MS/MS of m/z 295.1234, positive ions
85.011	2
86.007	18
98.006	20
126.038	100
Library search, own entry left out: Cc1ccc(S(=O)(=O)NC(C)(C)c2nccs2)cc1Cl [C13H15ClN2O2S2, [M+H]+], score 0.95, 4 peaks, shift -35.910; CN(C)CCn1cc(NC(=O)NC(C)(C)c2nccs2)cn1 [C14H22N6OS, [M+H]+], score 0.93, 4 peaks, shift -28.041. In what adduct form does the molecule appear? [M+H]+. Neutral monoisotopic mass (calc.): 294.1150. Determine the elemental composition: C13H18N4O2S. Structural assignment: CCc1onc(C)c1NC(=O)NC(C)(C)c1nccs1. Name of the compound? 3-(5-ethyl-3-methyl-1,2-oxazol-4-yl)-1-[2-(1,3-thiazol-2-yl)propan-2-yl]urea. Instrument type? Bruker timsTOF Pro 2. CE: 60 eV. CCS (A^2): 165.4.
